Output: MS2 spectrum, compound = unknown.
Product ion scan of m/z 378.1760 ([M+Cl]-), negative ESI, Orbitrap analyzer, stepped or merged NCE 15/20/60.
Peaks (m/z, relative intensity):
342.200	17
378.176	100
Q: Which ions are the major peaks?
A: 342.200 C17H26F2N3O2-
Q: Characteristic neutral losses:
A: ClH (hydrogen chloride) to 342.200
Q: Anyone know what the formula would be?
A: C17H27F2N3O2
Q: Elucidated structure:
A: CC(C)Cn1ncc(C(=O)NCC2(O)CCCCCC2)c1C(F)F
